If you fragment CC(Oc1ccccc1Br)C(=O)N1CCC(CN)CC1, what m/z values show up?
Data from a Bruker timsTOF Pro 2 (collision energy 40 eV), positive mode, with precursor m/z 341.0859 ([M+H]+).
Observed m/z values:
strong (>30%): 96.0811 [C6H10N+] 98.0968 [C6H12N+] 120.0572 [C8H8O+] 124.1122 [C8H14N+]
medium (5-30%): 68.0502 [C4H6N+] 69.0577 [C4H7N+] 70.0651 [C4H8N+] 84.0808 [C5H10N+] 85.0764 [C4H9N2+] 85.0889 [C5H11N+] 86.0839 [C4H10N2+] 91.0543 [C7H7+] 92.0623 [C7H8+] 113.1072 [C6H13N2+] 114.1150 [C6H14N2+] 126.0917 [C7H12NO+] 141.1150 [C8H15NO+] 141.1389 [C8H17N2+] 198.9756 [C8H8BrO+]
